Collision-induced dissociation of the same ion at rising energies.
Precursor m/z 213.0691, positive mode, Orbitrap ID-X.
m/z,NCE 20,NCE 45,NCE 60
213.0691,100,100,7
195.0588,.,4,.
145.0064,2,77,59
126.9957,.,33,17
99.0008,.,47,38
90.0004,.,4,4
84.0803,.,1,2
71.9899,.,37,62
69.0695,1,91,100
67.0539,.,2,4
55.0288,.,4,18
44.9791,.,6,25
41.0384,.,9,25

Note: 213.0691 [C9H13N2O2S+] is the top peak at low CE, replaced by 69.0695 [C5H9+] once the energy is high.
ADDUCT: [M+H]+
FRAGMENTS: 145.0064 C4H5N2O2S+, 126.9957 C4H3N2OS+, 99.0008 C3H3N2S+, 69.0695 C5H9+, 41.0384 C3H5+
FORMULA: C9H12N2O2S
SMILES: O=C(O)c1csc(NC2CCCC2)n1
